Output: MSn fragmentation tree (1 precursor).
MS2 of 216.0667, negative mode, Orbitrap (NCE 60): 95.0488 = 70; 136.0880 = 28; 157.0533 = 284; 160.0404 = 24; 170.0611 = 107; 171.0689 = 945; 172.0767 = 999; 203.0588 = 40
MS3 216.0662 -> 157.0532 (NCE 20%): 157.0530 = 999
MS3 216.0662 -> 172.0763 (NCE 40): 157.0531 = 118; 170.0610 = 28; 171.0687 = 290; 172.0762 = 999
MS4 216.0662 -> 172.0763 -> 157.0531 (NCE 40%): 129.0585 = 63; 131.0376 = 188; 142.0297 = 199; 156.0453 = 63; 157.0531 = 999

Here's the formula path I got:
C12H10NO3- -(C2H3O2)-> C10H7NO-
C12H10NO3- -(CO2)-> C11H10NO- -(CH3)-> C10H7NO-
Question: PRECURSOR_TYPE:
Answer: [M-H]-
Question: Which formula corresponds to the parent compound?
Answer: C12H11NO3
Question: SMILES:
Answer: c12[nH]cc(C(=O)O)c(=O)c1cc(C)cc2C
